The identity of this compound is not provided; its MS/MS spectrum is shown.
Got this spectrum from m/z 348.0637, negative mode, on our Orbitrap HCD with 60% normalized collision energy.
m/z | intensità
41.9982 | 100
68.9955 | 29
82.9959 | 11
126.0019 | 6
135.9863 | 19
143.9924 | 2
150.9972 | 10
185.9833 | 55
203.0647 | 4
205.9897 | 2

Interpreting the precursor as [M-H]- gives M = 348.0637 + 1.0073, i.e. 349.0710 Da.
How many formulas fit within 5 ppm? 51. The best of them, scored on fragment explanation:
C13H14F3N3O3S +0.5 ppm, 100%
C11H11N9O3S +1.2 ppm, 87%
C10H12F5N3O5 +3.6 ppm, 91%
C16H13F2N3O2S +3.8 ppm, 87%
C10H12F5N3O5 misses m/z 126.0019; C13H14F3N3O3S gets it as C5H4NOS-.
The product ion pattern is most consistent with C13H14F3N3O3S (mass error +0.5 ppm, RDBE 7).
Fragment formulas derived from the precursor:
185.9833 C7H2F2NOS-, loss of C6H11FN2O2
150.9972 C6H3N2OS-, loss of C7H10F3NO2
135.9863 C6H2NOS-, loss of C7H11F3N2O2
126.0019 C5H4NOS-, loss of C8H9F3N2O2
82.9959 C4H3S-, loss of C9H10F3N3O3
68.9955 CF3-, loss of C12H13N3O3S
41.9982 CNO-, loss of C12H13F3N2O2S; cyanate
For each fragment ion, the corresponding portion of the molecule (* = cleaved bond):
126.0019 *NC(=O)c1cccs1
82.9959 *c1cccs1
68.9955 *C(F)(F)F
Formula C13H14F3N3O3S - structure CC(C)CN1C(=O)NC(NC(=O)c2cccs2)(C(F)(F)F)C1=O.
